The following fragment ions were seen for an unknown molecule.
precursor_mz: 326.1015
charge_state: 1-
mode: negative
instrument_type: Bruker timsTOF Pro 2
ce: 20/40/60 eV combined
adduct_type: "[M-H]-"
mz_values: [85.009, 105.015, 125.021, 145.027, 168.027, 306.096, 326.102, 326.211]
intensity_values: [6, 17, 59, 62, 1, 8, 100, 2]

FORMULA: C16H16F3NO3
SMILES: O=C(O)C1CC2CCC1N(C(=O)c1ccc(C(F)F)cc1F)C2
NAME: 2-[4-(difluoromethyl)-2-fluorobenzoyl]-2-azabicyclo[2.2.2]octane-6-carboxylic acid
